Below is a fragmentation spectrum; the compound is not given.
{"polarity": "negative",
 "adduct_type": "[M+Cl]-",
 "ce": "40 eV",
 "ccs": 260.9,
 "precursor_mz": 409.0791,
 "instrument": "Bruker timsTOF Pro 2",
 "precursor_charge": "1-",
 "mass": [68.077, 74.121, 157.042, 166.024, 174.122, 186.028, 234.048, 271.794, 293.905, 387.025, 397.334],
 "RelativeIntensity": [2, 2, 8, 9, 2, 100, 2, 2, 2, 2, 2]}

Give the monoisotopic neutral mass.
374.1103
Anyone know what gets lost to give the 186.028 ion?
C10H10ClN3O
Suggest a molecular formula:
C17H13F3N6O
What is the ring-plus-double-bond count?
13
Can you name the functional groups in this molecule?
nitrile; urea; benzene ring; pyridine; trifluoromethyl
Give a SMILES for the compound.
c1ccc(C#N)cc1CNC(=O)NCc1nnc2ccc(C(F)(F)F)cn12
What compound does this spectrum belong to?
1-[(3-cyanophenyl)methyl]-3-{[6-(trifluoromethyl)-[1,2,4]triazolo[4,3-a]pyridin-3-yl]methyl}urea
